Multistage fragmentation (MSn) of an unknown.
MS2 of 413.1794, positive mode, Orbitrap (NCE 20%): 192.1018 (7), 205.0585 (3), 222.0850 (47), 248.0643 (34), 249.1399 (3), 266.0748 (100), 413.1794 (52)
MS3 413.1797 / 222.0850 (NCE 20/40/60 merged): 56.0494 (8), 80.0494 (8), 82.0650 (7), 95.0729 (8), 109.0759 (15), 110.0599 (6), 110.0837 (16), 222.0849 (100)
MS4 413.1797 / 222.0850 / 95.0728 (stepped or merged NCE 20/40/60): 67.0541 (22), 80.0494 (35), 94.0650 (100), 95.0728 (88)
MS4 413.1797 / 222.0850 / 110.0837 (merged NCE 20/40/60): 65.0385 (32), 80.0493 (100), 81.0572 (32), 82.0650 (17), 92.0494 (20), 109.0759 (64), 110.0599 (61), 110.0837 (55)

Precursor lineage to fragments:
C19H24F3N4O3+, minus C11H13NO2 gives C8H11F3N3O+, minus C2H2F3N2O gives C6H9N+
C19H24F3N4O3+, minus C11H13NO2 gives C8H11F3N3O+, minus C2HF3NO gives C6H10N2+
adduct: [M+H]+
formula: C19H23F3N4O3
smiles: CCCCOc1ccc(NC(=O)N2CCC(c3nnc(C(F)(F)F)o3)CC2)cc1
